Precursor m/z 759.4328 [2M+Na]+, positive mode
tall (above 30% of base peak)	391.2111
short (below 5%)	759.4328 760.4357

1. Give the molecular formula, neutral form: C21H28N4O2
2. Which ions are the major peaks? 391.2111 C21H28N4NaO2+
3. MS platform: Bruker timsTOF Pro 2
4. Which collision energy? 20/40/60 eV combined
5. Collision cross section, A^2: 280.9
